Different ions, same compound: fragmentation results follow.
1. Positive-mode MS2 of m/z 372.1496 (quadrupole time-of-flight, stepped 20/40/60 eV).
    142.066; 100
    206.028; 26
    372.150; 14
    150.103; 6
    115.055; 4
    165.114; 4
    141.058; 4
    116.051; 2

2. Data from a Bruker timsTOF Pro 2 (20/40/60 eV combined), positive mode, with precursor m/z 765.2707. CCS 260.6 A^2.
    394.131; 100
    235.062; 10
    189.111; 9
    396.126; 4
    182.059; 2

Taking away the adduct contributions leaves 371.1423 from 372.1496 as [M+H]+; 371.1407 from 765.2707 as [2M+Na]+.
Write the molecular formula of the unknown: C18H21N5O2S. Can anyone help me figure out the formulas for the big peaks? from the [2M+Na]+ precursor, 394.131 C18H21N5NaO2S+, 189.111 C8H14N4Na+. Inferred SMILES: CCc1nc2n(n1)CCCC2NS(=O)(=O)Cc1cccc2cccnc12. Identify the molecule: N-{2-ethyl-5H,6H,7H,8H-[1,2,4]triazolo[1,5-a]pyridin-8-yl}-1-(quinolin-8-yl)methanesulfonamide.
